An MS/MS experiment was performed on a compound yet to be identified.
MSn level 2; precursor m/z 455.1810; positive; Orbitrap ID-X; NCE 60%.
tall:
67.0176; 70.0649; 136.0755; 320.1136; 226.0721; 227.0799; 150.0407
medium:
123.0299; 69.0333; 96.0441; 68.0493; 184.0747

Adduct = [M+H]+
Formula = C25H22N6O3
Name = Tirabrutinib
Smiles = CC#CC(=O)N1CCC(n2c(=O)n(-c3ccc(Oc4ccccc4)cc3)c3c(N)ncnc32)C1
